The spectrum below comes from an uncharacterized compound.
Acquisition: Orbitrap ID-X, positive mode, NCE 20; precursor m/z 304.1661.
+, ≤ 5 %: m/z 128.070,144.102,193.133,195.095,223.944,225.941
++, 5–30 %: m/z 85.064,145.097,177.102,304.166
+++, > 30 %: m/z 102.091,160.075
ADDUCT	[M+H]+
FORMULA	C16H21N3O3
SMILES	O=C(NCC1CCCO1)NC1CC(=O)N(c2ccccc2)C1
